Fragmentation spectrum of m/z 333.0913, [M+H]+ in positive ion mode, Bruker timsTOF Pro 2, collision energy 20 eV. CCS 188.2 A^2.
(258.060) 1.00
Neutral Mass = 332.0831
Candidate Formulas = C16H14ClFN4O (0.0 ppm), C16H16N2O4S (+2.8 ppm), C11H14ClF5N4 (+3.9 ppm), C17H9FN6O (+5.5 ppm), C7H15F3N8S2 (+8.1 ppm); 88 CHNOPSFCl formulas within 10 ppm
Formula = C16H16N2O4S
Precursor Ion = C16H17N2O4S+
Fragments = 258.060 C14H12NO2S+
Rdbe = 10
Groups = carboxylic acid, amide, benzene ring, thiophene
Smiles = c1cc(NC(=O)c2cc(C)c(C)s2)cc(C(=O)NCC(=O)O)c1
